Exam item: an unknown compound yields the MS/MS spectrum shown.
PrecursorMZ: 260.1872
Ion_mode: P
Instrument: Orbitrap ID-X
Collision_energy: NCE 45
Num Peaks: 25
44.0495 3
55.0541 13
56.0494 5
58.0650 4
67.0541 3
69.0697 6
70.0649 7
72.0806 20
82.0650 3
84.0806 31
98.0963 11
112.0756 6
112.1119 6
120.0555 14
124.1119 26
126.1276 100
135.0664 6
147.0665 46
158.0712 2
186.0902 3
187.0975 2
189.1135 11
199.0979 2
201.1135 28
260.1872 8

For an [M+H]+ ion, the uncharged species has mass 260.1872 - 1.0073 = 259.1799 Da.
Exam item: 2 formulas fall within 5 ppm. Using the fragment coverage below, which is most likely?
C14H21N5 +0.9 ppm, 98%
C11H22FN5O -3.5 ppm, 68%
On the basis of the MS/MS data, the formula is C14H21N5 (+0.9 ppm; 7 rings and double bonds).
My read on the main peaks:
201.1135 C11H13N4+, loss of C3H9N
147.0665 C7H7N4+, loss of C7H15N
126.1276 C8H16N+, loss of C6H6N4
124.1119 C8H14N+, loss of C6H8N4
120.0555 C6H6N3+, loss of C8H16N2
84.0806 C5H10N+, loss of C9H12N4
72.0806 C4H10N+, loss of C10H12N4
Fragment-to-structure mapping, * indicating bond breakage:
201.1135 *CCC(C*)CNc1nccc2[nH]cnc12
147.0665 *CNc1nccc2[nH]cnc12
126.1276 *CC1CCN(CCC)C1
124.1119 *CC1CCN(CCC)C1
The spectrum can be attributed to N-[(1-propylpyrrolidin-3-yl)methyl]-3H-imidazo[4,5-c]pyridin-4-amine, C14H21N5, C(CC)N1CCC(CNc2nccc3[nH]cnc23)C1.
